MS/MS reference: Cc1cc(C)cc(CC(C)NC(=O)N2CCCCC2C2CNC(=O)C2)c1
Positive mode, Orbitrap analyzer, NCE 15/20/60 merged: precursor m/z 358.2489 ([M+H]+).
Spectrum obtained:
Product m/z  rel. int.
=========================
169.133      100
152.107      33
150.091      4
124.112      6
119.085      3
110.096      2
84.080       12
70.065       2
67.054       4
